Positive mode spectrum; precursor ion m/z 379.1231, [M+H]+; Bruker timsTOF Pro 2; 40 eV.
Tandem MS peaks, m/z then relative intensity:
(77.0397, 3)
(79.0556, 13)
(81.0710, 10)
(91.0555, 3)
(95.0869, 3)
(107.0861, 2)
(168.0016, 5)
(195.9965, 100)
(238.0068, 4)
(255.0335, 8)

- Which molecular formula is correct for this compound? C19H20ClFN2O3
- Assigned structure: Cc1onc(-c2c(F)cccc2Cl)c1C(=O)NC1CCOC2(CCC2)C1
